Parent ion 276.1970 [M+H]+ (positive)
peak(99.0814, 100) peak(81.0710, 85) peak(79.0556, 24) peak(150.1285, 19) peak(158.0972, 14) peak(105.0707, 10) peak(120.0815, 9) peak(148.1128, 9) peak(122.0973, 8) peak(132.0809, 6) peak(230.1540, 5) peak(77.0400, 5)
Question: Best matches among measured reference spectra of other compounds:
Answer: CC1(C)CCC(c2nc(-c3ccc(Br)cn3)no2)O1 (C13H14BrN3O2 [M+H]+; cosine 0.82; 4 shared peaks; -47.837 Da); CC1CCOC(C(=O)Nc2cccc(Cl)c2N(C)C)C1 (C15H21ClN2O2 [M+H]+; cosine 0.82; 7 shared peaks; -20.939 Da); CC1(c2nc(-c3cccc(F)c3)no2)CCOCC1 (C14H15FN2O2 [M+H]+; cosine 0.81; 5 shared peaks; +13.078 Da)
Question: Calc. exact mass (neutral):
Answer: 275.1885
Question: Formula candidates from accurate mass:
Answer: C14H26FNO3 (+0.2 ppm), C10H25N7S (+1.8 ppm), C17H25NO2 (+4.3 ppm); 7 CHNOPSFCl formulas within 10 ppm
Question: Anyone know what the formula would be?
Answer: C17H25NO2
Question: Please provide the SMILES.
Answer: CCc1cccc(CC)c1NC(=O)C1CC(C)CCO1
Question: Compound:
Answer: (2S,4S)-N-(2,6-diethylphenyl)-4-methyloxane-2-carboxamide
Question: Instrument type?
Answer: Bruker timsTOF Pro 2
Question: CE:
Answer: 40 eV
